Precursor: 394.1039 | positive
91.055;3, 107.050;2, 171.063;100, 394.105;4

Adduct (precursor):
[M+H]+
Calculate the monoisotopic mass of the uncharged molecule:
393.0959
Formula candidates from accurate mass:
C18H17F2N3O3S (+1.9 ppm), C21H11N7O2 (-2.0 ppm), C12H16FN5O9 (+8.7 ppm); 160 CHNOPSFCl formulas within 10 ppm
Formula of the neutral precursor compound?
C18H17F2N3O3S
Determine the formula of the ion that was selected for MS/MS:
C18H18F2N3O3S+
Assigned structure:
CS(=O)(=O)c1ccc2ncnc(NCc3cccc(OCC(F)F)c3)c2c1
Instrument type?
Bruker timsTOF Pro 2
Collision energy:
40 eV
CCS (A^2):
195.2
